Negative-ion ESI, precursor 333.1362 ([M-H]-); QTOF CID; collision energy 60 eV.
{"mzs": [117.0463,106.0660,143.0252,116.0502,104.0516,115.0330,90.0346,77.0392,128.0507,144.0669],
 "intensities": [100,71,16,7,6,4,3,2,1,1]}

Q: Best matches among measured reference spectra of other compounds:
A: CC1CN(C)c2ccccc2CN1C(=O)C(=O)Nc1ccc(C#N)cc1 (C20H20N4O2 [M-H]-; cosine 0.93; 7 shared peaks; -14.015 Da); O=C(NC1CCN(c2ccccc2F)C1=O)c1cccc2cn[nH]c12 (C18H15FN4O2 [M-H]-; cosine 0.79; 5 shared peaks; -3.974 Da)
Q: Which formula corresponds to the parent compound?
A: C19H18N4O2
Q: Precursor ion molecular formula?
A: C19H17N4O2-
Q: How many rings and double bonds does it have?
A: 13
Q: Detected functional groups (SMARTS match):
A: amide, aniline nitrogen, nitrile, benzene ring
Q: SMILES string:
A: C(#N)c1cccc(NC(=O)C(=O)N2CCN(C)c3ccccc3C2)c1
